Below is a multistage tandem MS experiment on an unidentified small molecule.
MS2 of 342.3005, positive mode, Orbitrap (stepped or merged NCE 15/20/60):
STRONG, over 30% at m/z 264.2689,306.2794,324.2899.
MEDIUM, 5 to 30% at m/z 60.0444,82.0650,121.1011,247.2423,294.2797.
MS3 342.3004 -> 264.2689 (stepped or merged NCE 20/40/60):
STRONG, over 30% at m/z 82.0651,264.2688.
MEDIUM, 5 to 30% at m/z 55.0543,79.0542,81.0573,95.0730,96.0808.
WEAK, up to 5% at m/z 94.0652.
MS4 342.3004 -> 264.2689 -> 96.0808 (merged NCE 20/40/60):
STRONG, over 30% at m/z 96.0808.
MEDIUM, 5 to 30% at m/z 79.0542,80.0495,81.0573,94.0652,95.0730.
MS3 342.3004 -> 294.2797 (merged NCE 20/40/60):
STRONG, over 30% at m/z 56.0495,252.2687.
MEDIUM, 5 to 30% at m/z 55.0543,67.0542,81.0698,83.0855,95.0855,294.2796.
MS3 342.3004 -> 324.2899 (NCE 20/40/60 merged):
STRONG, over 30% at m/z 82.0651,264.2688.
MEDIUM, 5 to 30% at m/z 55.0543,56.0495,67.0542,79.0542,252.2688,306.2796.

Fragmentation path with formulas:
C20H40NO3+ -(C2H6O3)-> C18H34N+ -(C12H24)-> C6H10N+
C20H40NO3+ -(CH4O2)-> C19H36NO+
C20H40NO3+ -(H2O)-> C20H38NO2+
Note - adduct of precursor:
[M+H]+
Anyone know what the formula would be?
C20H39NO3
SMILES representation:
CCCCCCCCCCCCCC=CC(O)C(CO)NC(C)=O
Known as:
N-acetylsphingosine
